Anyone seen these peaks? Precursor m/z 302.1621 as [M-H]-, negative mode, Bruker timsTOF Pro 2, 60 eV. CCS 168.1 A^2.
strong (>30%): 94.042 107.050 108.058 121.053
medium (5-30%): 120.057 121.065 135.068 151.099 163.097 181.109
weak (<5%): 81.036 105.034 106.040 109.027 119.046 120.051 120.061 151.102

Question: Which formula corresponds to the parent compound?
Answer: C15H21N5O2
Question: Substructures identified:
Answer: amide
Question: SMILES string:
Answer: CCc1[nH]ccc1C(=O)N(C)CC1OCCC1c1ncn[nH]1
